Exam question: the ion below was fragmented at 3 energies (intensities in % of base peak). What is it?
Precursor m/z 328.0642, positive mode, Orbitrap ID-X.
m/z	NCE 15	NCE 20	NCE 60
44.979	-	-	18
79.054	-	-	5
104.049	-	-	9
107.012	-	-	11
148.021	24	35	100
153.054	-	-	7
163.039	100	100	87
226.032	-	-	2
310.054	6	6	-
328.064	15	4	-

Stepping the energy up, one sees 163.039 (C9H7O3+) lose its lead to 148.021 (C8H6NS+).
ADDUCT	[M+H]+
FRAGMENTS	163.039 C9H7O3+, 148.021 C8H6NS+, 107.012 C6H3O2+
FORMULA	C17H13NO4S
SMILES	O=C(OCc1nc2ccccc2s1)c1ccc2c(c1)OCCO2
